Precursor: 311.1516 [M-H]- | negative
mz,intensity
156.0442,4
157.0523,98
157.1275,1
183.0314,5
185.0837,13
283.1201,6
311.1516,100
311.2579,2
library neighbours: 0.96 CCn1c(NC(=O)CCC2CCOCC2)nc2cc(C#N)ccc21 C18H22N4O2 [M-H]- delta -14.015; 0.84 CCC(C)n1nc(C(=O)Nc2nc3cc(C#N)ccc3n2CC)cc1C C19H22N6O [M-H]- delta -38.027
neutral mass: 312.1586
formula: C17H20N4O2
precursor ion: C17H19N4O2-
fragments: 283.1201 C15H15N4O2-, 185.0837 C10H9N4-, 157.0523 C8H5N4-
groups: amide; nitrile; benzene ring; imidazole
smiles: c1c(C#N)ccc2c1nc(NC(=O)C1CCCOC1C)n2CC
instrument: Bruker timsTOF Pro 2
collision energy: stepped 20/40/60 eV
ccs: 178.5
